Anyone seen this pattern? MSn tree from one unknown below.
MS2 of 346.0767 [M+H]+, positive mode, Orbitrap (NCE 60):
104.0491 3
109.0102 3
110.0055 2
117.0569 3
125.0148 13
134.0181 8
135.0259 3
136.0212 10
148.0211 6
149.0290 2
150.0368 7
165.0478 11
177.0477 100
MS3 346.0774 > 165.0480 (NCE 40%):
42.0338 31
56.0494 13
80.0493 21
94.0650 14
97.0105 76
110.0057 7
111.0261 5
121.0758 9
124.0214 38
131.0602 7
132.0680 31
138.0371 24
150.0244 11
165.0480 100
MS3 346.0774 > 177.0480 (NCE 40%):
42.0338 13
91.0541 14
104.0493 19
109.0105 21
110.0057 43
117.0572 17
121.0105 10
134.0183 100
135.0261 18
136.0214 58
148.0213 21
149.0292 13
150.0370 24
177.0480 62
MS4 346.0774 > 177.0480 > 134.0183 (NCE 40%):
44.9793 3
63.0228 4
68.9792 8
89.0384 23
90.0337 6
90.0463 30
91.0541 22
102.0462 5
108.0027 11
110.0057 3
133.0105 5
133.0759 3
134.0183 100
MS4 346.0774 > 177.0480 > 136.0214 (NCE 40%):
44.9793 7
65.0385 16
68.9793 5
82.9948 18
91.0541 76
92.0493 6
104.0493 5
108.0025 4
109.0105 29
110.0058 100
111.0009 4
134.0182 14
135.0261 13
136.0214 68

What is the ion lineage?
C17H17ClN3OS+ -(C9H8ClNO)-> C8H9N2S+
C17H17ClN3OS+ -(C8H8ClNO)-> C9H9N2S+ -(CH3N2)-> C8H6S+
C17H17ClN3OS+ -(C8H8ClNO)-> C9H9N2S+ -(C2H3N)-> C7H6NS+
- Based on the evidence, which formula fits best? C17H16ClN3OS
- Structural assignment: Cn1nc(-c2cccs2)cc1CNC(=O)Cc1ccccc1Cl
